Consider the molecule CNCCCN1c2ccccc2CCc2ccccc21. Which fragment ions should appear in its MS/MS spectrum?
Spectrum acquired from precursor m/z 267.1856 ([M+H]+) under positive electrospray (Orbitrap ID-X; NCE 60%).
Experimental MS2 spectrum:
- tall: 72.0806 [C4H10N+], 44.0494 [C2H6N+]
- medium: 193.0890 [C14H11N+], 208.1127 [C15H14N+], 57.0572 [C3H7N+]
